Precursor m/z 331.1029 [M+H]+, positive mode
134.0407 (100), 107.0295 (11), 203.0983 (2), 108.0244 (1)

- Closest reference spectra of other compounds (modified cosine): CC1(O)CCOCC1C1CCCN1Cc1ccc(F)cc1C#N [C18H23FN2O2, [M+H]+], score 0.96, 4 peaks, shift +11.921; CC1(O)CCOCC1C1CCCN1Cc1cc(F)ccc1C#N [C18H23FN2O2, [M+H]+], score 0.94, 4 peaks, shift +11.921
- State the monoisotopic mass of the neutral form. 330.0951
- Formula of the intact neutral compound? C16H15FN4OS
- Give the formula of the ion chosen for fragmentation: C16H16FN4OS+
- Identify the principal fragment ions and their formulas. 134.0407 C8H5FN+, 107.0295 C7H4F+
- Count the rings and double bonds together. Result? 11
- Compound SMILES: N#Cc1cc(F)ccc1CN1CCCC1C(=O)Nc1nccs1
- MS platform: Bruker timsTOF Pro 2
- Energy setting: 60 eV
- CCS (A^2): 169.1
